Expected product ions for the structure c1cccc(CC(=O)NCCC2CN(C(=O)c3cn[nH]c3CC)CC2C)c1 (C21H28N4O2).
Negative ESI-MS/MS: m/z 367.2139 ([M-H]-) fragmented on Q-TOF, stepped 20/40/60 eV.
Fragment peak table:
367.214:100 275.152:95 91.055:7 232.146:5
CCS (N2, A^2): 189.5
